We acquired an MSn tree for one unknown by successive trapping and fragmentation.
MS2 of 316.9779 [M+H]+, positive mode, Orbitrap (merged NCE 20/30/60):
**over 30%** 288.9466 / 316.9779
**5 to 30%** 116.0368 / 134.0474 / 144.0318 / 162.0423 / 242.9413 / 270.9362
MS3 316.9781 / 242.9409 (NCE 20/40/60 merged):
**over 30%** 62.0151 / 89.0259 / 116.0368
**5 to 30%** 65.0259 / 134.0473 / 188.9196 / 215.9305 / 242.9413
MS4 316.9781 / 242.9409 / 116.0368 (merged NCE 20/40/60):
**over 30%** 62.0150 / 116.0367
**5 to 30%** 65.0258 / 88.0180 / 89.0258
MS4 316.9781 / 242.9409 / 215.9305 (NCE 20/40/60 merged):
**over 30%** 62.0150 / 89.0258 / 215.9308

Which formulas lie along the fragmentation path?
C10H10IN2O2+, minus C3H6O2 gives C7H4IN2+, minus I gives C7H4N2+
C10H10IN2O2+, minus C3H6O2 gives C7H4IN2+, minus CHN gives C6H3IN+
- Predicted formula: C10H9IN2O2
- Top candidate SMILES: CCOC(=O)c1cn2cc(I)ccc2n1
